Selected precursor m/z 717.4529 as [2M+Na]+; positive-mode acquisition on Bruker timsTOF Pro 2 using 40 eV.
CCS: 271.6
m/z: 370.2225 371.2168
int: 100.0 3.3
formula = C18H29N5O2
precursor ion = C36H58N10NaO4+
